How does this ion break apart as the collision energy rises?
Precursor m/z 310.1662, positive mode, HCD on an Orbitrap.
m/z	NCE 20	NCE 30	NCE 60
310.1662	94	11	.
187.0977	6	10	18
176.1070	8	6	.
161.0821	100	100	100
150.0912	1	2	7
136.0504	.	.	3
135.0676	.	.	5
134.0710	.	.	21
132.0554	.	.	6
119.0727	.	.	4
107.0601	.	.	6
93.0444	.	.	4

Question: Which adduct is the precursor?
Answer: [M+H]+
Question: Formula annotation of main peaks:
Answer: 187.0977 C10H11N4+; 161.0821 C8H9N4+
Question: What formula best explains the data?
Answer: C17H19N5O
Question: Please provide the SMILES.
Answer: COc1cccc(N2CCN(c3nccn4nccc34)CC2)c1
Question: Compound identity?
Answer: 1-(3-methoxyphenyl)-4-{pyrazolo[1,5-a]pyrazin-4-yl}piperazine
